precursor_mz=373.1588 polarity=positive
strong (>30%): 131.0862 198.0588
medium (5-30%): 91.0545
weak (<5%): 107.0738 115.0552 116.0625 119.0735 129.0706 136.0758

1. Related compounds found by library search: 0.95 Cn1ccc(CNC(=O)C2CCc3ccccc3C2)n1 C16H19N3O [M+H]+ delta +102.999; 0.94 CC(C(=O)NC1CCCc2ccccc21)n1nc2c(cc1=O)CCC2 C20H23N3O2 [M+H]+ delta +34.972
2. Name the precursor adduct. [M+H]+
3. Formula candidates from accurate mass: C20H24N2O3S (+2.0 ppm), C17H22F6O2 (-2.4 ppm), C17H22F2N2O5 (+5.0 ppm); 95 CHNOPSFCl formulas within 10 ppm
4. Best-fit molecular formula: C20H24N2O3S
5. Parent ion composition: C20H25N2O3S+
6. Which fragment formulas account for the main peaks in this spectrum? 198.0588 C9H12NO2S+; 131.0862 C10H11+; 91.0545 C7H7+
7. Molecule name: 2-[(5-methanesulfonyl-2-methylphenyl)amino]-N-(1,2,3,4-tetrahydronaphthalen-1-yl)acetamide
8. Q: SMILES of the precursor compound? Cc1ccc(S(C)(=O)=O)cc1NCC(=O)NC1CCCc2ccccc21
9. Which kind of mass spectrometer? Bruker timsTOF Pro 2
10. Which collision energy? 40 eV
11. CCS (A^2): 186.6
